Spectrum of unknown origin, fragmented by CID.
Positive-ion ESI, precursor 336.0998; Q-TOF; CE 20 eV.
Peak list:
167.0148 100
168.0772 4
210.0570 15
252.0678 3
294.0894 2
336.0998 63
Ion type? [M+H]+. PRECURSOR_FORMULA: C15H15FN3O5+. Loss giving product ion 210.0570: C5H6N2O2. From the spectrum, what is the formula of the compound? C15H14FN3O5. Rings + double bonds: 10. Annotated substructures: amide; benzene ring; morpholine; aryl fluoride. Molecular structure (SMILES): Cc1nnc(C2CN(C(=O)c3c(F)ccc4c3OCO4)CCO2)o1.
